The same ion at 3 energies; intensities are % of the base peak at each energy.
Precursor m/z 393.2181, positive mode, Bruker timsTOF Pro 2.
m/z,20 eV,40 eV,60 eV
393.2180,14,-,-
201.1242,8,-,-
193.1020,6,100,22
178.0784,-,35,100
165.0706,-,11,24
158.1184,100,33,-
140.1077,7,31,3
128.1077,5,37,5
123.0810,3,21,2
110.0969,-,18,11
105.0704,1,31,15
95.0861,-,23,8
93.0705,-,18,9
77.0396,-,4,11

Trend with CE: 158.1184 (C8H16NO2+) dominant early, 178.0784 (C14H10+) dominant late.
Which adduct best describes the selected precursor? [M+H]+
Formula: C24H28N2O3
Assigned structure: O=C(NCC12CC(CO)(CCO1)C2)NC1CCc2ccc(-c3ccccc3)cc21
